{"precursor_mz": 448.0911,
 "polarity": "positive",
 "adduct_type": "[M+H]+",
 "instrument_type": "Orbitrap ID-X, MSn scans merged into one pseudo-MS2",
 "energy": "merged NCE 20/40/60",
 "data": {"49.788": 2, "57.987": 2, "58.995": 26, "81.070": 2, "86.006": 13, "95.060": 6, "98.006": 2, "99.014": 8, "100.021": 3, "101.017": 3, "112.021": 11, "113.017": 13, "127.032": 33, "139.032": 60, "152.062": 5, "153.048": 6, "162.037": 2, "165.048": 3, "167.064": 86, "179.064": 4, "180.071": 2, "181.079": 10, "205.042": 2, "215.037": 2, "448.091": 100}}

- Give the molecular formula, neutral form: C21H22ClN3O2S2
- Connectivity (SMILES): O=S(=O)(NCC1CCCN(c2nccs2)C1)c1cccc(-c2ccc(Cl)cc2)c1
